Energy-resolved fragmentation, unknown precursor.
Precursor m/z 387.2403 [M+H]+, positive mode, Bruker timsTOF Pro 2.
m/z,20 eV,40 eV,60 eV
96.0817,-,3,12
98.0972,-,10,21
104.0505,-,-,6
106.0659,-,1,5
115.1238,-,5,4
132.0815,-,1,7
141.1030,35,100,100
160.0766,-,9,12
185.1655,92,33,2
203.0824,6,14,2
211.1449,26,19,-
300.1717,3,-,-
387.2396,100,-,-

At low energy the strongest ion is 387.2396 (C21H31N4O3+), but at high energy 141.1030 (C7H13N2O+) outgrows it.
- Fragmentation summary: 211.1449 C11H19N2O2+; 203.0824 C11H11N2O2+; 185.1655 C10H21N2O+; 160.0766 C10H10NO+; 141.1030 C7H13N2O+; 98.0972 C6H12N+; 96.0817 C6H10N+
- Composition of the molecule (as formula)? C21H30N4O3
- What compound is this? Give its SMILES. CC(C)C(=O)NCC1CCCN(C(=O)NC2CCN(c3ccccc3)C2=O)C1
